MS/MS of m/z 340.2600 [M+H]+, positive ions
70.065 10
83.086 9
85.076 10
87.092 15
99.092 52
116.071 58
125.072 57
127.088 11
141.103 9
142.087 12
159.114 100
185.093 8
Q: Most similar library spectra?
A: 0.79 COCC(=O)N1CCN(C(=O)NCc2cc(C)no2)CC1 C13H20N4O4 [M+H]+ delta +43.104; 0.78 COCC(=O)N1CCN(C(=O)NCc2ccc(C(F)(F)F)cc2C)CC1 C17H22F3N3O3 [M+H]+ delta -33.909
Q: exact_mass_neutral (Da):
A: 339.2522
Q: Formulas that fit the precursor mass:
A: C18H33N3O3 (+1.6 ppm), C12H34N7O2P (+4.6 ppm), C18H33F4N (-6.5 ppm); 13 CHNOPSFCl formulas within 10 ppm
Q: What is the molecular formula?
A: C18H33N3O3
Q: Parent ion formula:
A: C18H34N3O3+
Q: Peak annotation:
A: 159.114 C7H15N2O2+, 125.072 C6H9N2O+, 116.071 C5H10NO2+, 99.092 C5H11N2+, 87.092 C4H11N2+
Q: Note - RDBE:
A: 4
Q: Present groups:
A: amide, methoxy, urea, piperazine
Q: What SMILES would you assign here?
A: CCC1(CC)CCC(NC(=O)N2CCN(C(=O)COC)CC2)CC1
Q: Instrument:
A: Bruker timsTOF Pro 2
Q: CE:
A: 40 eV
Q: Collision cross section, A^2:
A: 187.8
